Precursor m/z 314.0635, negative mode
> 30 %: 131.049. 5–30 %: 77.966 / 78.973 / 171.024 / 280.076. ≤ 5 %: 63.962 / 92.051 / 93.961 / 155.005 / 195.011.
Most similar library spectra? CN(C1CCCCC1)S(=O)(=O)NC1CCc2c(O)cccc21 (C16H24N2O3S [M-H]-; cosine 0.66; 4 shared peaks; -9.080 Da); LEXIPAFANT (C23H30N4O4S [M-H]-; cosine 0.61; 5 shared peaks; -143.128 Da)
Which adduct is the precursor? [M-H]-
Formula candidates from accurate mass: C12H17N3O3S2 (-1.1 ppm), C10H11F2N7OS (-1.9 ppm), C20H10FNO2 (+3.9 ppm), C12H11F6NO2 (+4.4 ppm); 31 CHNOPSFCl formulas within 5 ppm
What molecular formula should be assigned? C12H17N3O3S2
Translate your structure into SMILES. NS(=O)(=O)c1ccc(NC(=S)NCC2CCCO2)cc1
Compound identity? 4-({[(tetrahydro-2-furanylmethyl)amino]carbothioyl}amino)benzenesulfonamide
Instrument: Orbitrap ID-X
Which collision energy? 60% (normalized)
